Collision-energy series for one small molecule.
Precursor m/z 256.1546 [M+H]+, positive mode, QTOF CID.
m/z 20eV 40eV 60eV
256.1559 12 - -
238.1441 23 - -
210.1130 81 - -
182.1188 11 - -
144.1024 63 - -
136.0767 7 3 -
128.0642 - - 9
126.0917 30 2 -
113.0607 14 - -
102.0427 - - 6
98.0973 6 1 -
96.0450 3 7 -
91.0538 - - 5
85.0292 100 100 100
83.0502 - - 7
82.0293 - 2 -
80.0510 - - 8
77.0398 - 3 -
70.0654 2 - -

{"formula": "C13H21NO4", "smiles": "C1CC1N(CC(C)C(=O)O)C(=O)C1CC1OCC"}
